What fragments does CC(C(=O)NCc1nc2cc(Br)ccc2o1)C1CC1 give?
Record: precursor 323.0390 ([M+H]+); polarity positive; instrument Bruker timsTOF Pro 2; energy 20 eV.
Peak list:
69.071 24 C5H9+
97.066 6 C6H9O+
197.955 4 C7H5BrNO+
209.955 100 C8H5BrNO+
226.982 96 C8H8BrN2O+
252.961 59 C9H6BrN2O2+
267.013 2 C11H12BrN2O+
323.039 39 C14H16BrN2O2+
Ion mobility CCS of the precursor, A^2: 168.5
